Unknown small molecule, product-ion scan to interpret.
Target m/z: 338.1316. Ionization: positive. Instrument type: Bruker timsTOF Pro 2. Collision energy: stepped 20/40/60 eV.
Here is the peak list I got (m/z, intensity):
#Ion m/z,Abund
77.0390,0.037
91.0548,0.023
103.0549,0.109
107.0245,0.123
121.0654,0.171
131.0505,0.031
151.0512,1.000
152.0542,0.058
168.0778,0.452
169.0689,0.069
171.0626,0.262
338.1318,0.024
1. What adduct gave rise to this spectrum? [M+H]+
2. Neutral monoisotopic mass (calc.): 337.1238
3. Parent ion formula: C16H18F2N3O3+
4. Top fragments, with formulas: 171.0626 C9H9F2O+, 107.0245 C5H3N2O+, 77.0390 C6H5+
5. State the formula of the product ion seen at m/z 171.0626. C9H9F2O+
6. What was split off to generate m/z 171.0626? C7H9N3O2
7. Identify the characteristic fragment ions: 77.0390 = phenyl
8. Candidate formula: C16H17F2N3O3
9. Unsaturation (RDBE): 9
10. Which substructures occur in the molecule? amide; benzene ring; imidazole
11. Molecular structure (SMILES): CC(NC(=O)c1cn2c(n1)COCC2)c1cccc(OC(F)F)c1
